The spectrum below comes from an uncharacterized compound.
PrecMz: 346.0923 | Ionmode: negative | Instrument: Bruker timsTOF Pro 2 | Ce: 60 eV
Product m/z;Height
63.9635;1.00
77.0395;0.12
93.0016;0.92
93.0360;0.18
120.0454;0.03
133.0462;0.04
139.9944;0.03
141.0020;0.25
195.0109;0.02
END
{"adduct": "[M-H]-", "neutral_mass": "347.0991", "precursor_ion": "C18H17FNO3S-", "fragments": "141.0020 C6H5O2S-, 93.0016 C2H5O2S-, 63.9635 O2S-", "formula": "C18H18FNO3S", "rdbe": "10", "smiles": "CCS(=O)(=O)c1ccccc1C(=O)NC1CCc2cc(F)ccc21", "name": "2-(ethanesulfonyl)-N-(5-fluoro-2,3-dihydro-1H-inden-1-yl)benzamide"}
